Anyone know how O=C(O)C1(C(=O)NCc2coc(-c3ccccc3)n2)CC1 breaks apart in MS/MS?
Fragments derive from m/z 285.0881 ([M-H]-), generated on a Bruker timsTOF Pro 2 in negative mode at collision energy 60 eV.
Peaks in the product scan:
DOMINANT (above 30% of base peak): [83.0511 [C5H7O-]; 84.0450 [C4H6NO-]; 144.0466 [C9H6NO-]]
INTERMEDIATE (5-30%): [66.0000 [C3NO-]; 67.0320 [C3H3N2-]; 77.0390 [C6H5-]; 108.0440; 110.0611 [C6H8NO-]; 117.0347; 119.0510; 143.0631 [C9H7N2-]; 167.0618 [C11H7N2-]]
